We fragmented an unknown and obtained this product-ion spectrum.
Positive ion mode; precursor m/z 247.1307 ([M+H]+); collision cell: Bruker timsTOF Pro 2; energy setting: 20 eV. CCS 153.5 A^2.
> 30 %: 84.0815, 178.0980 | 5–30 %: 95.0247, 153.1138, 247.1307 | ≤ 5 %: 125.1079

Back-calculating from [M+H]+, 247.1307 - 1.0073 yields a neutral mass of 246.1234 Da.
The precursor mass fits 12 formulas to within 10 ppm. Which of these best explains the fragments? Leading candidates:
C11H14N6O +2.1 ppm, 100%
C8H15FN6O2 -2.6 ppm, 100%
C9H19N4O2P -4.6 ppm, 62%
Parsimony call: C11H14N6O (+2.1 ppm, RDBE 8) beats C8H15FN6O2, which covers the fragments equally but needs more heteroatom kinds.
Reading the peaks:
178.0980 C9H12N3O+, loss of C2H3N3
153.1138 C7H13N4+, loss of C4H2N2O
95.0247 C4H3N2O+, loss of C7H12N4
84.0815 C5H10N+, loss of C6H5N5O; tetrahydropyridinium (piperidine type)
Here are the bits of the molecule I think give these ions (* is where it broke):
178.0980 *C1CCCN(C(=O)c2cn[nH]c2)C1
153.1138 *N1CCCC(n2ccnn2)C1
95.0247 *C(=O)c1cn[nH]c1
84.0815 *C1CCCN(*)C1
Formula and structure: C11H14N6O; O=C(c1cn[nH]c1)N1CCCC(n2ccnn2)C1
